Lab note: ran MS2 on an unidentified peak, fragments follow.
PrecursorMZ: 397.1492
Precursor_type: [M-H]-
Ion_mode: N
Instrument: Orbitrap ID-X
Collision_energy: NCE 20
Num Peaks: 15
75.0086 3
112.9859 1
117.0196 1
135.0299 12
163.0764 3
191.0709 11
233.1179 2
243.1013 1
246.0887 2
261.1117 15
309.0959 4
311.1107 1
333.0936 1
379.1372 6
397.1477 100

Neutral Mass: 398.1577
Precursor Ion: C19H25O9-
Fragments: 379.1372 C19H23O8-, 309.0959 C15H17O7-, 261.1117 C15H17O4-, 191.0709 C11H11O3-, 135.0299 C4H7O5-
Neutral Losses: H2O (water) to 379.1372
Formula: C19H26O9
Rdbe: 7
Class: Lipids and lipid-like molecules > Prenol lipids > Sesquiterpenoids
Groups: ester, ketone, alcohol, epoxide
Smiles: C=C(COC(=O)C(O)C(O)CO)C12OC1C1(C)C(=CC2=O)C(O)C(O)CC1C
